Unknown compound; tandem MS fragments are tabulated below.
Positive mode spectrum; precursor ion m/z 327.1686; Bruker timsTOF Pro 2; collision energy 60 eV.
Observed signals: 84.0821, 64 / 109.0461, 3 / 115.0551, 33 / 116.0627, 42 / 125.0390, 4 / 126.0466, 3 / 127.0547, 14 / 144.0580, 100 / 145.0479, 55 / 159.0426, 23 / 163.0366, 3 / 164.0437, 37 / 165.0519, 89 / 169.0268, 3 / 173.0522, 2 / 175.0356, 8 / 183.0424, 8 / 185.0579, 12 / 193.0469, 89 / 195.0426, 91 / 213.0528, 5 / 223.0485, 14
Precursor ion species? [M+H]+. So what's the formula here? C17H21F3N2O. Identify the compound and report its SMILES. CNC1CCCN(C(=O)C2CC2c2cccc(C(F)(F)F)c2)C1. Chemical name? N-methyl-1-{2-[3-(trifluoromethyl)phenyl]cyclopropanecarbonyl}piperidin-3-amine.
